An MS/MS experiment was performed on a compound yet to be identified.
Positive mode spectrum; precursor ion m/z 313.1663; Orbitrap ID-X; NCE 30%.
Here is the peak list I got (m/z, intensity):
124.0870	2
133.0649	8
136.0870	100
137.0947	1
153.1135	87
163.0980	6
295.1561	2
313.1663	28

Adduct [M+H]+ -> M = 313.1663 - 1.0073 = 312.1590 Da
Accurate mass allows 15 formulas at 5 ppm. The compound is C17H20N4O2 (+1.3 ppm, 10 rings plus double bonds).
Fragment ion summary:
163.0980 C8H11N4+, loss of C9H10O2
153.1135 C7H13N4+, loss of C10H8O2
136.0870 C7H10N3+, loss of C10H11NO2
133.0649 C9H9O+, loss of C8H12N4O
Observed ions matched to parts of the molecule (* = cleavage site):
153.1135 *NCCc1nnc2n1CCC2
136.0870 *CCc1nnc2n1CCC2
133.0649 *C1CCOc2ccccc21
The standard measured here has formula C17H20N4O2 and structure O=C(NCCc1nnc2n1CCC2)C1CCOc2ccccc21.
